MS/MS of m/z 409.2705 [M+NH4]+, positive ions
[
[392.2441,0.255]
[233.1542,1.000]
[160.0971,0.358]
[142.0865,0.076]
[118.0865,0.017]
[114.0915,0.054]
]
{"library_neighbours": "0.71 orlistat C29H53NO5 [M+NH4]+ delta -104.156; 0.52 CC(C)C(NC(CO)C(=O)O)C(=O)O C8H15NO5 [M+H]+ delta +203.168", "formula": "C22H33NO5", "precursor_ion": "C22H37N2O5+", "fragments": "392.2441 C22H34NO5+; 233.1542 C15H21O2+; 160.0971 C7H14NO3+; 142.0865 C7H12NO2+; 114.0915 C6H12NO+", "class": "Organoheterocyclic compounds > Naphthofurans", "np_class": "Terpenoids; Sesquiterpenoids", "name": "Purpuride", "smiles": "CC(=O)NC(C(=O)OC1CCC(C)(C)C2CCC3=C(COC3=O)C12C)C(C)C", "reported_from": "Penicillium purpurogenum", "instrument": "Orbitrap ID-X", "collision_energy": "NCE 20%"}
